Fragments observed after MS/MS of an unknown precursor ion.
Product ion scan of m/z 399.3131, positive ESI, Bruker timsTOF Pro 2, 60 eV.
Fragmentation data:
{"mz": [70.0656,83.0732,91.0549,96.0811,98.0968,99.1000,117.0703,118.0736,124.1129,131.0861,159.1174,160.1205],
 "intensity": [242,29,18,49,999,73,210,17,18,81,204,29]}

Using [M+H]+, the arithmetic 399.3131 - 1.0073 gives 398.3058 Da for M.
10 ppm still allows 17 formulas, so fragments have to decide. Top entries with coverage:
C21H39FN4O2 +0.3 ppm, 71%
C24H38N4O +3.2 ppm, 94%
C17H35FN10 +7.0 ppm, 95%
C26H39FN2 -9.8 ppm, 94%
Explained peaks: C24H38N4O ties C17H35FN10. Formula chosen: C24H38N4O (+3.2 ppm, RDBE 8).
Key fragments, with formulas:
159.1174 C12H15+, loss of C12H24N4O
131.0861 C10H11+, loss of C14H28N4O
117.0703 C9H9+, loss of C15H30N4O
98.0968 C6H12N+, loss of C18H27N3O
70.0656 C4H8N+, loss of C20H31N3O
Portions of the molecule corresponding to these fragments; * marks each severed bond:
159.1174 *C(C)c1ccc2c(c1)CCCC2
131.0861 *c1ccc2c(c1)CCCC2
98.0968 *C1CCN(C)CC1
In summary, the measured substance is CC(NC(=O)NC1CCN(C2CCN(C)CC2)CC1)c1ccc2c(c1)CCCC2, of composition C24H38N4O.
